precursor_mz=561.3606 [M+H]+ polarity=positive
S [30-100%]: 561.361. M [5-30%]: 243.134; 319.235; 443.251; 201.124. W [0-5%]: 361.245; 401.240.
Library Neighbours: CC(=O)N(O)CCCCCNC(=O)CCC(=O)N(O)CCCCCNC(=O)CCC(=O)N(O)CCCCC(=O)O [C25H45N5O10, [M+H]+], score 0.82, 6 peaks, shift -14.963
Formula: C25H48N6O8
Np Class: Fatty acids; Fatty amides
Groups: amide, primary amine
Smiles: CC(=O)N(O)CCCCCNC(=O)CCC(=O)N(O)CCCCCNC(=O)CCC(=O)N(O)CCCCCN
Name: deferoxamine
Instrument: Orbitrap ID-X
Collision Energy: NCE 20
